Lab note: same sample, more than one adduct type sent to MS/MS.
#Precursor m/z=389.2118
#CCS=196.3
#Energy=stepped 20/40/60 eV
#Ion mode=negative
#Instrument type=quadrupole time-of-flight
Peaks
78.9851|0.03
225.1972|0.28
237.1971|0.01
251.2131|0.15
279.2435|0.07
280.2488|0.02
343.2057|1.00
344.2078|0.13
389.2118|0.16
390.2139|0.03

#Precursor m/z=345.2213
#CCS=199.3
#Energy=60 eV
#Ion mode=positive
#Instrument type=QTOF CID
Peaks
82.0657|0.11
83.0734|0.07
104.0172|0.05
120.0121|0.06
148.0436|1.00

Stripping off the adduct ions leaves 344.2136 from 389.2118 as [M+HCOO]-, 344.2140 from 345.2213 as [M+H]+.
From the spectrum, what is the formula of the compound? C17H32N2O3S
Fragment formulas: from the [M+H]+ precursor, 148.0436 C5H10NO2S+; 120.0121 C3H6NO2S+; 104.0172 C3H6NOS+; 83.0734 C5H9N+; 82.0657 C5H8N+
Which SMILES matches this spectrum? CC(C)(C)C1CCCC(NC(=O)CN2CCS(=O)(=O)CC2)CC1
